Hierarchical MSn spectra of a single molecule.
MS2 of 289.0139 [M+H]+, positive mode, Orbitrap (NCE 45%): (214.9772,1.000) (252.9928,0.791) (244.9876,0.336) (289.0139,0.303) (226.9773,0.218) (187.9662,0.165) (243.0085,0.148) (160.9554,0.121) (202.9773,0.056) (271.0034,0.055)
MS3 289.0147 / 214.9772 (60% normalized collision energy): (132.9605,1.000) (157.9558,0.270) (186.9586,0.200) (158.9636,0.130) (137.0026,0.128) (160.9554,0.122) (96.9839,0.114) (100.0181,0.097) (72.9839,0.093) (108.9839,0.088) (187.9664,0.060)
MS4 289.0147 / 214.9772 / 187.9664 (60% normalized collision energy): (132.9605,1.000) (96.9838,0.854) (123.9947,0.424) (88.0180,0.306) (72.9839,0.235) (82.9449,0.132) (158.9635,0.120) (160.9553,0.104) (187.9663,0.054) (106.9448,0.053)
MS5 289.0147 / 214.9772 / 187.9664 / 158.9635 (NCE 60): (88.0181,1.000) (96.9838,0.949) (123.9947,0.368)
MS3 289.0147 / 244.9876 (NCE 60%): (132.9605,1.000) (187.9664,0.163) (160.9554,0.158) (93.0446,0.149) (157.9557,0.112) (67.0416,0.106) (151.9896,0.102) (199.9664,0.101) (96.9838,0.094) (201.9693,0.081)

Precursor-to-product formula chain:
C11H11Cl2N2O3+, minus C3H6O2 gives C8H5Cl2N2O+, minus CHN gives C7H4Cl2NO+, minus CHO gives C6H3Cl2N+
C11H11Cl2N2O3+, minus C2H4O gives C9H7Cl2N2O2+
FORMULA: C11H10Cl2N2O3
SMILES: OC1CN(c2nc3cc(Cl)cc(Cl)c3o2)CC1O
